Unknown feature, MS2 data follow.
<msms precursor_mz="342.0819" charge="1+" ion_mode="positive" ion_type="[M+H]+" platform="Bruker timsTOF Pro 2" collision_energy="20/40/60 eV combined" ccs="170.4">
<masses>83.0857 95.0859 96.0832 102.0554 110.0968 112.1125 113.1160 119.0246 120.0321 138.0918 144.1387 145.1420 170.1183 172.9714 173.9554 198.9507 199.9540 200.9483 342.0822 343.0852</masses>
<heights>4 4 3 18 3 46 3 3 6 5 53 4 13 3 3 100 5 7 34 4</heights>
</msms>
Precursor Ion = C14H21BrN3O2+
Fragments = 198.9507 C6H4BrN2O+; 170.1183 C9H16NO2+; 144.1387 C8H18NO+; 138.0918 C8H12NO+; 120.0321 C6H4N2O+; 112.1125 C7H14N+; 95.0859 C7H11+; 83.0857 C6H11+
Formula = C14H20BrN3O2
Rdbe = 6
Smiles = COC1(C)CCCN(C(=O)Nc2ccncc2Br)CC1
